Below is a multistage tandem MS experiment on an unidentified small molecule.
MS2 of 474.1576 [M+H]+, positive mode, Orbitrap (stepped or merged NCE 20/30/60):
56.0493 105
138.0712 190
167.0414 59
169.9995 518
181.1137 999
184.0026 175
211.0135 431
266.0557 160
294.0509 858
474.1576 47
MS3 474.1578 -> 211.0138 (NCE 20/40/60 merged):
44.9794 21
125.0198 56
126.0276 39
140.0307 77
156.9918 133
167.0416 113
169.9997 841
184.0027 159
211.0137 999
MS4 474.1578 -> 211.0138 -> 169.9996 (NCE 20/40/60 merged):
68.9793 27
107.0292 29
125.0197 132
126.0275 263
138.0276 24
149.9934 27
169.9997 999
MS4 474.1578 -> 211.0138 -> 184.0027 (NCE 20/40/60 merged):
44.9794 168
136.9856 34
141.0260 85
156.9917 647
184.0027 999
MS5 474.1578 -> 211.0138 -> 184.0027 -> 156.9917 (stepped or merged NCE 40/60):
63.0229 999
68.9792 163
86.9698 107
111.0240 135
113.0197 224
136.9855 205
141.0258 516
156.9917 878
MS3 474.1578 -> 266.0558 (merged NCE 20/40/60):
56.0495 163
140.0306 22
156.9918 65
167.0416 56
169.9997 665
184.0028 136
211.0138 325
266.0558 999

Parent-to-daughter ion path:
C23H23F3N5OS+ -(C11H13FN2O)-> C12H10F2N3S+
1. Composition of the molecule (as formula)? C23H22F3N5OS
2. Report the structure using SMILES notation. CCc1nc2sc(C(c3ccc(F)c(F)c3)N3CCN(c4ccc(F)cc4)CC3)c(O)n2n1
